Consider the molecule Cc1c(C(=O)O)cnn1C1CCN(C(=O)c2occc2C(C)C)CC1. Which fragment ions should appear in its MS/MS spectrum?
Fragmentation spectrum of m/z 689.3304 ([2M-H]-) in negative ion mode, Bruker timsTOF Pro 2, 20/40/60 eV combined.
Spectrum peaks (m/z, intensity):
tall, > 30 % | 344.1627
medium, 5–30 % | 300.1724
short, ≤ 5 % | 81.0459
